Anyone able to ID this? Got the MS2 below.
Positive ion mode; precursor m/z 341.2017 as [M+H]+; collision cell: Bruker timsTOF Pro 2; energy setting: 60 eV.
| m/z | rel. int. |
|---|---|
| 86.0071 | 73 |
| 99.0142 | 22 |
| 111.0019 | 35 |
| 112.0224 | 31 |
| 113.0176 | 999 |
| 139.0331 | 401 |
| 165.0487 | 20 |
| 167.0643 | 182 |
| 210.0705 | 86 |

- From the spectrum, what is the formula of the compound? C16H28N4O2S
- Compound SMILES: COC(CNC(=O)NC1CCN(c2nccs2)CC1)C(C)(C)C
